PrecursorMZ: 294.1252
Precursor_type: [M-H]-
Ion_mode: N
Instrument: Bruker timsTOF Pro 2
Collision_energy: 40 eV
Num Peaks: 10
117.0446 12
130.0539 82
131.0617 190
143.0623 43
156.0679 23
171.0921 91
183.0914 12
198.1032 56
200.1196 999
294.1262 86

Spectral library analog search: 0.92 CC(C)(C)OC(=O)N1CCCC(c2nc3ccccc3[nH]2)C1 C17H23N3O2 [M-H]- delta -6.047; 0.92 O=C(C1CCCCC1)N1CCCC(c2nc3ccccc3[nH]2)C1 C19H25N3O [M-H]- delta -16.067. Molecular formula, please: C17H17N3O2. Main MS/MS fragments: 200.1196 C12H14N3-, 198.1032 C12H12N3-, 171.0921 C11H11N2-, 143.0623 C9H7N2-, 131.0617 C8H7N2-, 130.0539 C8H6N2-. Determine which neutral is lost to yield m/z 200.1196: C5H2O2. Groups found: amide, benzene ring, piperidine, furan, imidazole. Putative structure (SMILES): c1(C(=O)N2CCCC(c3nc4ccccc4[nH]3)C2)ccoc1.
